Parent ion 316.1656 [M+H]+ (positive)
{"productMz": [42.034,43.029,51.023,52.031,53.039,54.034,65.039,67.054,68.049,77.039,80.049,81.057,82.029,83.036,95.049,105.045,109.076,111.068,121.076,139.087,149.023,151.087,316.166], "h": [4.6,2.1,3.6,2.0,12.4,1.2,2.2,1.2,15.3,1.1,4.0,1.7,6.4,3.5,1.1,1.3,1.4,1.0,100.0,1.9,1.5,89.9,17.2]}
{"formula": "C17H21N3O3", "fragments": "151.087 C8H11N2O+; 121.076 C7H9N2+; 42.034 C2H4N+", "smiles": "c1ccc(OCC(=O)NCc2nn(C)c3c2COCC3)c(C)c1", "instrument": "Orbitrap ID-X, MSn scans merged into one pseudo-MS2", "collision_energy": "merged NCE 20/30/40/60"}
